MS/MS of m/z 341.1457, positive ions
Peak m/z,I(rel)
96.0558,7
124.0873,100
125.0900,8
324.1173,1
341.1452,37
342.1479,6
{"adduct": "[M+H]+", "formula": "C13H15F3N8", "fragments": "124.0873 C6H10N3+, 96.0558 C4H6N3+", "groups": "pyrimidine; trifluoromethyl", "smiles": "Cc1cc(NCCCc2ncnn2C)n2nc(C(F)(F)F)nc2n1", "instrument": "Bruker timsTOF Pro 2", "collision_energy": "20/40/60 eV combined", "ccs": "173.2"}
